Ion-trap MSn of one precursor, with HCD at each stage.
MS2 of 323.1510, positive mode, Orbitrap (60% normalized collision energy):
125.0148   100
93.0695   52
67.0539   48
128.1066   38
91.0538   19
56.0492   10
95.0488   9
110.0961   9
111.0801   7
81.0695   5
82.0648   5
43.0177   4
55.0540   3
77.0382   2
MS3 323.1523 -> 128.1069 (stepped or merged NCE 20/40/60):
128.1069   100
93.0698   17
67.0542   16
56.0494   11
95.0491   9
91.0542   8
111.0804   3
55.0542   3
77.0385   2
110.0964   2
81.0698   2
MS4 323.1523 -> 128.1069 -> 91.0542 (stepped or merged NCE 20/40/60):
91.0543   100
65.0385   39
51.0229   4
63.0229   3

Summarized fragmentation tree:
C17H24ClN2O2+ -(C10H10ClNO)-> C7H14NO+ -(H7NO)-> C7H7+
ADDUCT	[M+H]+
FORMULA	C17H23ClN2O2
SMILES	CCC(NC(=O)N1C2CCC1C(CO)C2)c1ccc(Cl)cc1
